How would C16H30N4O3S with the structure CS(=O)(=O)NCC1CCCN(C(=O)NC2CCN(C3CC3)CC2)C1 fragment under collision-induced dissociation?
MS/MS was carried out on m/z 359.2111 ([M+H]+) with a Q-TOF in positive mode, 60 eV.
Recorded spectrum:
(70.065 23) [C4H8N+]  (79.055 19) [C6H7+]  (81.070 23) [C6H9+]  (82.066 19) [C5H8N+]  (84.081 16) [C5H10N+]  (94.066 11) [C6H8N+]  (96.081 37) [C6H10N+]  (98.097 15) [C6H12N+]  (108.012 14) [C2H6NO2S+]  (122.097 23) [C8H12N+]  (123.068 9)  (124.113 100) [C8H14N+]  (125.071 13) [C6H9N2O+]  (141.103 54) [C7H13N2O+]  (167.118 37) [C9H15N2O+]  (193.101 9)
